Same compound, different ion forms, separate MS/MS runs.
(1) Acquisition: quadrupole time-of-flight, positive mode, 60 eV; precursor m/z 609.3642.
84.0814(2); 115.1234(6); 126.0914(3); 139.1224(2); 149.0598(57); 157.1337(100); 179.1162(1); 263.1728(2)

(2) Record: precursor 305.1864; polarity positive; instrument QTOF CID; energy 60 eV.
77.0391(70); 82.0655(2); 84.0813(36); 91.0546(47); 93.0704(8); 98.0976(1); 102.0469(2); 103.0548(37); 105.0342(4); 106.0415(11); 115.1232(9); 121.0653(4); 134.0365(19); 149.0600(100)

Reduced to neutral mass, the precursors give 304.1785 from 609.3642 as [2M+H]+, 304.1791 from 305.1864 as [M+H]+.
Proposed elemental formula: C17H24N2O3
Give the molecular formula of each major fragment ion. from the [2M+H]+ precursor, 157.1337 C8H17N2O+; 149.0598 C9H9O2+; 126.0914 C7H12NO+; 115.1234 C6H15N2+
Can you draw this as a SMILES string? CCc1ccc(C(=O)N(C)CC2CCN(C(C)=O)C2)c(O)c1
